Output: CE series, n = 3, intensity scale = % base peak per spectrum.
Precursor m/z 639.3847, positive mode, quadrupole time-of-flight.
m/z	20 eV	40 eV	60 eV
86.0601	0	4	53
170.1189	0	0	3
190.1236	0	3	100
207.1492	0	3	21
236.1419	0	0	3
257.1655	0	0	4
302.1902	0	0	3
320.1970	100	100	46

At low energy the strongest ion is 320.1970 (C17H26N3O3+), but at high energy 190.1236 (C12H16NO+) outgrows it.
ADDUCT: [2M+H]+
FORMULA: C17H25N3O3
SMILES: CCC(C)C(=O)Nc1cccc(CNC(=O)C2CC(O)CN2)c1
